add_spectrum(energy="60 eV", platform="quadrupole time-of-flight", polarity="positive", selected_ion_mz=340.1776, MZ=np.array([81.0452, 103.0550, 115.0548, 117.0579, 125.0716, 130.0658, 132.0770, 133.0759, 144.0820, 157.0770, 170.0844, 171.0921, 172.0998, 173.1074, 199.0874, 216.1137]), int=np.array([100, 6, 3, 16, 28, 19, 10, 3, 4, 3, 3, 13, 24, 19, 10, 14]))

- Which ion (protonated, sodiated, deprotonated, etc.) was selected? [M+H]+
- Which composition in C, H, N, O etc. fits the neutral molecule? C18H21N5O2
- Assigned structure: Cc1cc(C)n(-c2ccc(C(=O)NCc3cnn(CCO)c3)cc2)n1
